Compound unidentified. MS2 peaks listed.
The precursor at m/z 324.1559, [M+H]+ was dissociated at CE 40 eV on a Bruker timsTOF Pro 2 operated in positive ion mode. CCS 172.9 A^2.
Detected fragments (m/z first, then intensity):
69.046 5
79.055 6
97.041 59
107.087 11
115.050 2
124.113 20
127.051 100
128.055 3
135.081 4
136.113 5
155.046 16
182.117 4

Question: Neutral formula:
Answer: C15H21N3O5
Question: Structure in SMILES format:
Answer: N1(C(=O)COCc2nc(C)no2)C(C(=O)O)CC2CCCCC21
Question: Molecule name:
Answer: 1-{2-[(3-methyl-1,2,4-oxadiazol-5-yl)methoxy]acetyl}-octahydro-1H-indole-2-carboxylic acid
